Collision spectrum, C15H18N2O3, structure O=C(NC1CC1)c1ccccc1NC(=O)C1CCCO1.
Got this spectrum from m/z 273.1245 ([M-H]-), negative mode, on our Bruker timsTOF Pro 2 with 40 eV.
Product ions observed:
92.0508	100
145.0411	22
157.0760	12
175.0869	11
134.0621	6
190.0875	6
160.0755	3
215.0806	3
186.0654	2
